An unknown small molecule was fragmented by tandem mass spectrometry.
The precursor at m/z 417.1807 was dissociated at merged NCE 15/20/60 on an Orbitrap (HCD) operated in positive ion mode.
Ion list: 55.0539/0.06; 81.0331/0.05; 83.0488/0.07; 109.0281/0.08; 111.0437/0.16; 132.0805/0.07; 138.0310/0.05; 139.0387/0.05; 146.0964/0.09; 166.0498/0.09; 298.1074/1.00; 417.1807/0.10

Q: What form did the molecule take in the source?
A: [M+H]+
Q: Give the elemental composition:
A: C25H24N2O4
Q: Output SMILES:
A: c12ccccc1CCN2C(=O)COc1coc(CN2CCc3ccccc3C2)cc1=O
